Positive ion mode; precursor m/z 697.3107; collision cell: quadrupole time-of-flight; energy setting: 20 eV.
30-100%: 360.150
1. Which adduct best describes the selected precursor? [2M+Na]+
2. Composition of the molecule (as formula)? C17H21F2N3O2
3. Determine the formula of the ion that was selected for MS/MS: C34H42F4N6NaO4+
4. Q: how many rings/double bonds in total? 8
